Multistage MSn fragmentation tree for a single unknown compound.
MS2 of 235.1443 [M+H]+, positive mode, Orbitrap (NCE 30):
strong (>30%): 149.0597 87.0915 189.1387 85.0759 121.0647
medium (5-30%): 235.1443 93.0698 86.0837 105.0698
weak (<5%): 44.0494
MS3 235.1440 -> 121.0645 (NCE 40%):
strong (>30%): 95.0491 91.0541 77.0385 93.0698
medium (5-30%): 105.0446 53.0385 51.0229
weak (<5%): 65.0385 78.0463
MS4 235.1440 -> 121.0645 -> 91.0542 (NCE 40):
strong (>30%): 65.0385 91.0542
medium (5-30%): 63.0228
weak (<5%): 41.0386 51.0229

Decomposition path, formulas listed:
C13H19N2O2+ -(C5H10N2O)-> C8H9O+ -(CH2O)-> C7H7+
1. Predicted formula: C13H18N2O2
2. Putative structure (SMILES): Cc1cccc(C(C(=O)O)N2CCNCC2)c1
